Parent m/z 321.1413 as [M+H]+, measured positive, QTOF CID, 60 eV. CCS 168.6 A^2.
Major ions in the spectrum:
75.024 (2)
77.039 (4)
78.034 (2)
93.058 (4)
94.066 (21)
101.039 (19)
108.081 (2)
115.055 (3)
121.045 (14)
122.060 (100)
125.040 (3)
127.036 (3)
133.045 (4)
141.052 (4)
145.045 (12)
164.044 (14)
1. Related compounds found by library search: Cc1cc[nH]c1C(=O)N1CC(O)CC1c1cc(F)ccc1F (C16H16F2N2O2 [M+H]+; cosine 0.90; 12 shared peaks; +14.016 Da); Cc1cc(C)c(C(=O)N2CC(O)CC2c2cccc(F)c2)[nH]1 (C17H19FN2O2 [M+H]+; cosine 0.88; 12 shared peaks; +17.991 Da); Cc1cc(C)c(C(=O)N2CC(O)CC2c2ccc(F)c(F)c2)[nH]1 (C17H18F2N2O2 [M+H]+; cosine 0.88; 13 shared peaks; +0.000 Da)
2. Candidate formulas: C9H20ClF3N6O (+0.3 ppm), C17H18F2N2O2 (+1.2 ppm), C10H23F3N4S2 (+7.5 ppm), C16H26Cl2O2 (+9.5 ppm); 46 CHNOPSFCl formulas within 10 ppm
3. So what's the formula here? C17H18F2N2O2
4. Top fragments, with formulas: 122.060 C7H8NO+, 101.039 C8H5+, 94.066 C6H8N+
5. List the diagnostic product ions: 77.039 = phenyl
6. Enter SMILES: Cc1ccc(C(=O)N2CC(O)CC2c2cc(F)ccc2F)n1C
